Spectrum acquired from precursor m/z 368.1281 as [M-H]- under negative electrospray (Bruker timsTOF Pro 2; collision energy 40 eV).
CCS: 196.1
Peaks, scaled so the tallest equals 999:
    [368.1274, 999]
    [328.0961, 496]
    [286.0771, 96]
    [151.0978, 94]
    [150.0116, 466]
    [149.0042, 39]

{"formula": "C19H20ClN5O", "smiles": "O=C(c1[nH]c2ccccc2c1Cl)N1CCC(c2nncn2C2CC2)CC1"}
